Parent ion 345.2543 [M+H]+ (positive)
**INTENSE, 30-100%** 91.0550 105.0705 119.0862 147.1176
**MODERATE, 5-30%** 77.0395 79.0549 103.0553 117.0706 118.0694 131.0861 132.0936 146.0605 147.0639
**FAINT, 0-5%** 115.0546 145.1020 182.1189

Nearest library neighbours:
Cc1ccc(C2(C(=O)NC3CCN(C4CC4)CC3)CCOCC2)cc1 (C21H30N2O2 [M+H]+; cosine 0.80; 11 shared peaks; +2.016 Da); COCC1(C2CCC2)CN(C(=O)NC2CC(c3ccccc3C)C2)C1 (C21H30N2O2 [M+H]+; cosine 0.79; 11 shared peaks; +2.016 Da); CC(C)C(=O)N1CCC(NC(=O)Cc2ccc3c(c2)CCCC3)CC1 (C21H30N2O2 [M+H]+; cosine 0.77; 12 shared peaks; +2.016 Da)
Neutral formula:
C21H32N2O2
Fragment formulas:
147.1176 C11H15+; 119.0862 C9H11+; 105.0705 C8H9+
Characteristic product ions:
91.0550 = benzyl/tropylium, 77.0395 = phenyl
Proposed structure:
CC(C)c1ccc(CCN2CCC(C(=O)N3CCOCC3)CC2)cc1
Instrument:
Bruker timsTOF Pro 2
CE:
60 eV
Collision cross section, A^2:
184.7
